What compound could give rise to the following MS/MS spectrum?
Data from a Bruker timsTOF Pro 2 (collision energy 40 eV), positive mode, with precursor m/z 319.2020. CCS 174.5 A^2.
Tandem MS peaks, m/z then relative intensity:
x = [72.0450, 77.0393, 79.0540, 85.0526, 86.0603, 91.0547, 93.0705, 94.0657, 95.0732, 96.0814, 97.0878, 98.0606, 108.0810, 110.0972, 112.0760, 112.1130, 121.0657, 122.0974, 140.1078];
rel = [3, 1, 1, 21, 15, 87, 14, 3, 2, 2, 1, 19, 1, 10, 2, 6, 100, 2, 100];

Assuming [M+H]+, what neutral mass results? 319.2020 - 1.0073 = 318.1947 Da.
Of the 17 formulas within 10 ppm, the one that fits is C18H26N2O3 (+1.2 ppm, RDBE 7).
Key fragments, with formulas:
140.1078 C8H14NO+, loss of C10H13NO2
121.0657 C8H9O+, loss of C10H18N2O2
98.0606 C5H8NO+, loss of C13H19NO2
91.0547 C7H7+, loss of C11H20N2O3; benzyl/tropylium
85.0526 C4H7NO+, loss of C14H20NO2
For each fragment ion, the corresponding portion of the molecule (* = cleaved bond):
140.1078 *CN1CCOCC1C1CC1
121.0657 *Cc1ccccc1OC
98.0606 *CN1CCOCC1*
91.0547 *Cc1ccccc1*
The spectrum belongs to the C18H26N2O3 compound COc1ccccc1CN(C)C(=O)CN1CCOCC1C1CC1.
